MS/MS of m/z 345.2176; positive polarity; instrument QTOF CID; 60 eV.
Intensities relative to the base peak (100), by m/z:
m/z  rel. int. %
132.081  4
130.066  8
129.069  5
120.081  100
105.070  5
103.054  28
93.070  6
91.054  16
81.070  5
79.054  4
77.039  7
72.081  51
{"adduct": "[M+H]+", "formula": "C20H28N2O3", "smiles": "CC(OCC1CC1)C(=O)NC(Cc1ccccc1)C(=O)N1CCCC1"}
